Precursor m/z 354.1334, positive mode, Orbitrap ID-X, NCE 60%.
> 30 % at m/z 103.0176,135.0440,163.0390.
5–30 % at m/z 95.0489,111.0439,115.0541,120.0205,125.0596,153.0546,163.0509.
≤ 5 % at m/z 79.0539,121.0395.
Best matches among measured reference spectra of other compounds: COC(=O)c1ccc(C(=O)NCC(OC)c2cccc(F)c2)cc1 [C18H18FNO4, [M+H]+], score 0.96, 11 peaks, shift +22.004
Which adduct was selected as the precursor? [M+H]+
What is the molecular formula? C20H19NO5
Major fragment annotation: 163.0390 C9H7O3+, 135.0440 C8H7O2+, 120.0205 C7H4O2+, 111.0439 C6H7O2+, 103.0176 C7H3O+
The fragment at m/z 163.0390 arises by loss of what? C11H13NO2
What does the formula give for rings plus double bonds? 12
Compound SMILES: COC(=O)c1ccc(C(=O)NCC#CCOc2ccccc2OC)cc1
